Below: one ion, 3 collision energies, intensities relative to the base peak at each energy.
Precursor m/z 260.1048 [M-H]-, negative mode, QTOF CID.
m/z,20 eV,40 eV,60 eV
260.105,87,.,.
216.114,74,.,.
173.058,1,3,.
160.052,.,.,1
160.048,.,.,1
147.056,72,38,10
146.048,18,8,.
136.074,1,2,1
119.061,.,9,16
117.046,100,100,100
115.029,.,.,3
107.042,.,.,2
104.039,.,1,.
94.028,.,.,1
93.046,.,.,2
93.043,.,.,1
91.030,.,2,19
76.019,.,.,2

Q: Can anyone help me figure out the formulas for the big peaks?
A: 216.114 C12H14N3O-, 147.056 C8H7N2O-, 146.048 C8H6N2O-, 119.061 C7H7N2-, 117.046 C7H5N2-
Q: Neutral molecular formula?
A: C13H15N3O3
Q: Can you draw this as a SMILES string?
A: CC(C)C(NC(=O)c1ccc2nccn2c1)C(=O)O
